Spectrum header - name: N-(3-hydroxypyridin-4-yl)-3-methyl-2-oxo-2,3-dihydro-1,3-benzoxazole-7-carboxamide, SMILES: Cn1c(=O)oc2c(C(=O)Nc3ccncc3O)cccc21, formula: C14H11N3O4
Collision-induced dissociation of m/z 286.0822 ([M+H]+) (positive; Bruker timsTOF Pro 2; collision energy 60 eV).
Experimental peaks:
strong (>30%): 92.050 120.045
medium (5-30%): 65.039 93.034 148.039 176.035
weak (<5%): 112.042 145.042
